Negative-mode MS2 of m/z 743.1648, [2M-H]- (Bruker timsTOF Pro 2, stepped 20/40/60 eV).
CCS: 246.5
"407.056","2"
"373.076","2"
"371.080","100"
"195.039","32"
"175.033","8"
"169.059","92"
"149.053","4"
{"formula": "C15H15F3N4O2S", "fragments": "195.039 C6H6F3N2O2-, 175.033 C6H5F2N2O2-, 149.053 C5H7F2N2O-", "smiles": "CC(NC(=O)Nc1csnc1-c1ccccc1)C(=O)NCC(F)(F)F", "name": "2-{[(3-phenyl-1,2-thiazol-4-yl)carbamoyl]amino}-N-(2,2,2-trifluoroethyl)propanamide"}
